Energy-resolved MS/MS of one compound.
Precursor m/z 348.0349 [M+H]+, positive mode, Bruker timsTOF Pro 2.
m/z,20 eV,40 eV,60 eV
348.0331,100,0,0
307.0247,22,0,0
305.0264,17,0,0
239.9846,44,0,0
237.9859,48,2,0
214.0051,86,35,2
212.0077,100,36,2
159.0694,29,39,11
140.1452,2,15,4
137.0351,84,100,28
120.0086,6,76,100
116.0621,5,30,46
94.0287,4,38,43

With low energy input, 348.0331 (C15H15BrN3O2+) is the prominent product ion; with high energy input, 120.0086 (C6H2NO2+) is.
Formula	C15H14BrN3O2
Smiles	c12cccc(Br)c1CCN(C(=O)c1cc(C(N)=O)c[nH]1)C2
